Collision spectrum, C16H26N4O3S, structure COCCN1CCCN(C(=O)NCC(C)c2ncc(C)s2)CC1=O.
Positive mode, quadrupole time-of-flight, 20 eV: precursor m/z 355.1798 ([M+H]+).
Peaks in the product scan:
355.1793	17	C16H27N4O3S+
185.0558	6
183.0592	100	C8H11N2OS+
173.1290	75	C8H17N2O2+
145.1339	8	C7H17N2O+
141.1024	3	C7H13N2O+
